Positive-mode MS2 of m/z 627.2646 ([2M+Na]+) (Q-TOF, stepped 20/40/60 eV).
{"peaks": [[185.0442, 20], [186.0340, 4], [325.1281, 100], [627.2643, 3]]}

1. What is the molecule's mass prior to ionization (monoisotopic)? 302.1379
2. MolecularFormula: C15H18N4O3
3. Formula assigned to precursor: C30H36N8NaO6+
4. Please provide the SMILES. CC1(NC(=O)c2cnn3cccnc23)CCCCC1C(=O)O
